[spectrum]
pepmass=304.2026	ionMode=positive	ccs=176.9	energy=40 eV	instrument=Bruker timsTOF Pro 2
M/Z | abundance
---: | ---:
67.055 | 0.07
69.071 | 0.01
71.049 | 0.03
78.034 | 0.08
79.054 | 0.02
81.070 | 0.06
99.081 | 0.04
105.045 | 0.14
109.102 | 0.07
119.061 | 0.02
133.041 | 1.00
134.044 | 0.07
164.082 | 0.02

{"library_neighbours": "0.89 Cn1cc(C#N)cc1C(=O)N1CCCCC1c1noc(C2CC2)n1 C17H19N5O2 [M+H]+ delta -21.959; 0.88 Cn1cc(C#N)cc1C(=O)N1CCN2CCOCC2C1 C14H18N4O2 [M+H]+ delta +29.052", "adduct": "[M+H]+", "neutral_mass": "303.1947", "candidate_formulas": "C17H25N3O2 (+2.1 ppm), C12H26ClN7 (+5.0 ppm), C12H23F2N7 (-9.8 ppm); 10 CHNOPSFCl formulas within 10 ppm", "formula": "C17H25N3O2", "fragments": "133.041 C7H5N2O+; 109.102 C8H13+; 105.045 C6H5N2+; 99.081 C6H11O+; 81.070 C6H9+; 78.034 C5H4N+; 67.055 C5H7+", "smiles": "CCC1(CC)C(OC)CC1N(C)C(=O)c1cc(C#N)cn1C"}
